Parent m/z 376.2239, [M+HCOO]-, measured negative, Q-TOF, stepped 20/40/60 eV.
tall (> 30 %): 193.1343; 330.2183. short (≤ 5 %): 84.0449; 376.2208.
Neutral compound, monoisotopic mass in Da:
331.2260
Molecular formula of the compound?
C19H29N3O2
Proposed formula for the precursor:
C20H30N3O4-
Note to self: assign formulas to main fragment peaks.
330.2183 C19H28N3O2-; 193.1343 C11H17N2O-
Neutral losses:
CH2O2 (formic acid from the adduct) to 330.2183
Candidate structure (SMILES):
C=CCC(=O)NC1CCC2CN(C(=O)C3CN4CCC3CC4)CC21
